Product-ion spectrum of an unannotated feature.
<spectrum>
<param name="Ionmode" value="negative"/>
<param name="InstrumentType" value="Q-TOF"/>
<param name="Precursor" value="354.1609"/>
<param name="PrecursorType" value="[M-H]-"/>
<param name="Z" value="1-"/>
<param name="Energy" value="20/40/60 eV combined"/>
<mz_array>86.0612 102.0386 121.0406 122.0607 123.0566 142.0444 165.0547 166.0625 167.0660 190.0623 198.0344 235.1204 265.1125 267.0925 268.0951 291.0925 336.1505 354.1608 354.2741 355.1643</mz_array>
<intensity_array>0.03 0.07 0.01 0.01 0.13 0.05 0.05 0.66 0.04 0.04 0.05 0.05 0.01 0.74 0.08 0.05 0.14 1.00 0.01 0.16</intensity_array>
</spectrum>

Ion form [M-H]-; neutral M computed as 354.1609 + 1.0073 = 355.1682.
Candidates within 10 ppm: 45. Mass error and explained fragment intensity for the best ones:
C15H25N5O3S +1.0 ppm, 90%
C10H26ClN9OS +3.4 ppm, 89%
C13H24F3N5OS +7.9 ppm, 87%
Selected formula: C15H25N5O3S (error +1.0 ppm, RDBE 6).
Fragment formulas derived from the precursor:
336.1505 C15H22N5O2S-, loss of water (H2O)
291.0925 C13H15N4O2S-, loss of C2H9NO
267.0925 C11H15N4O2S-, loss of C4H9NO
166.0625 C7H8N3O2-, loss of C8H16N2OS
123.0566 C6H7N2O-, loss of C9H17N3O2S
Bond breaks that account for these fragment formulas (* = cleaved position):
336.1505 *C1(CC(=O)N(C)C)CCCN(C(=O)Nc2nnc(CCC)s2)C1
291.0925 *C(=O)CC1(*)CCCN(C(=O)Nc2nnc(CCC)s2)C1
267.0925 *C1(O)CCCN(C(=O)Nc2nnc(CCC)s2)C1
Everything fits 3-[(dimethylcarbamoyl)methyl]-3-hydroxy-N-(5-propyl-1,3,4-thiadiazol-2-yl)piperidine-1-carboxamide, C15H25N5O3S, SMILES CCCc1nnc(NC(=O)N2CCCC(O)(CC(=O)N(C)C)C2)s1.
